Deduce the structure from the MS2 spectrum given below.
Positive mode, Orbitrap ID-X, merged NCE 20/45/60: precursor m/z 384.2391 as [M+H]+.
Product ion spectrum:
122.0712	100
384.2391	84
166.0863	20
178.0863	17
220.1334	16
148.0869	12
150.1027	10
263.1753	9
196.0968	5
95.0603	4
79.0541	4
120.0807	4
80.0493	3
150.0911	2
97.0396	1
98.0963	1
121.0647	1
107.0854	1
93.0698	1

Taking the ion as [M+H]+, the neutral mass is 384.2391 - 1.0073 = 383.2318 Da.
We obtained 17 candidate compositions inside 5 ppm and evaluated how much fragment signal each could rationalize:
C21H29N5O2 -0.8 ppm, 97%
C16H30ClN9 +1.4 ppm, 72%
C20H33NO6 +2.7 ppm, 36%
C18H30FN5O3 -3.8 ppm, 100%
Parsimony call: C21H29N5O2 (-0.8 ppm, RDBE 10) beats C18H30FN5O3, which covers the fragments equally but needs more heteroatom kinds.
Sub-formulas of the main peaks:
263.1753 C15H23N2O2+, loss of C6H7N3
220.1334 C13H18NO2+, loss of C8H12N4
178.0863 C10H12NO2+, loss of C11H18N4
166.0863 C9H12NO2+, loss of C12H18N4
150.1027 C8H12N3+, loss of C13H18N2O2
148.0869 C8H10N3+, loss of C13H20N2O2
122.0712 C6H8N3+, loss of C15H22N2O2
Bond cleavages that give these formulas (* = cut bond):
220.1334 *CCCCN1C(=O)C2C3CCC(C3)C2C1=O
178.0863 *CN1C(=O)C2C3CCC(C3)C2C1=O
166.0863 *N1C(=O)C2C3CCC(C3)C2C1=O
150.1027 *CCN(CC*)c1ncccn1
Final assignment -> Tandospirone, C21H29N5O2, O=C1C2C3CCC(C3)C2C(=O)N1CCCCN1CCN(c2ncccn2)CC1
